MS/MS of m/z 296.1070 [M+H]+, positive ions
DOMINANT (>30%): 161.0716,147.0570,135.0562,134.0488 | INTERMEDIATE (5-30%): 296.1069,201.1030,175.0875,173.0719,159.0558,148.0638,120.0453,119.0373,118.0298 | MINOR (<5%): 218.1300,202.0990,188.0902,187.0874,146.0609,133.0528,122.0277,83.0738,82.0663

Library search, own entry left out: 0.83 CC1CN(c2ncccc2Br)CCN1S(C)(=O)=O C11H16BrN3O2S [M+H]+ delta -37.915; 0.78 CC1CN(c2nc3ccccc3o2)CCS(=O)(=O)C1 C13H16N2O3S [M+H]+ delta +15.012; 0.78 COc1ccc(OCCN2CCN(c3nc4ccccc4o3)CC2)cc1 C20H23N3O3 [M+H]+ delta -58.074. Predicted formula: C13H17N3O3S. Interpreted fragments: 161.0716 C9H9N2O+; 147.0570 C5H11N2OS+; 135.0562 C7H7N2O+. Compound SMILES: CC1CN(c2nccc3occc23)CCN1S(C)(=O)=O. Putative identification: (2S)-4-{furo[3,2-c]pyridin-4-yl}-1-methanesulfonyl-2-methylpiperazine. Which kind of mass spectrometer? Bruker timsTOF Pro 2. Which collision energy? 40 eV. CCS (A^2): 158.0.
